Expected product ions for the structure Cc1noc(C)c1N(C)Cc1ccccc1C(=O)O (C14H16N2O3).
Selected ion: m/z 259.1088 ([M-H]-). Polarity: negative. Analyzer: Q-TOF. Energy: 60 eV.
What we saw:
81.0446	9
90.0472	13
91.0563	7
101.0388	5
103.0546	4
115.0425	7
115.0558	17
116.0501	52
117.0334	13
130.0433	100
131.0393	16
134.0392	4
142.0295	29
143.0366	22
144.0445	20
144.0560	4
157.0303	9
157.0774	29
159.0337	18
160.0418	5
Collision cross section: 160.3
